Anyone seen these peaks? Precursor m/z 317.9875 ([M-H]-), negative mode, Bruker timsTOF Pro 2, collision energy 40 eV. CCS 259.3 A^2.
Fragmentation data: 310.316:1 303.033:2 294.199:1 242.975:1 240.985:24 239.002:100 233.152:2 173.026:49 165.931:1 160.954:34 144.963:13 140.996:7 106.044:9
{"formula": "C11H11Cl2N3O2S", "smiles": "Cc1cc(NS(=O)(=O)c2cccc(Cl)c2Cl)nn1C"}
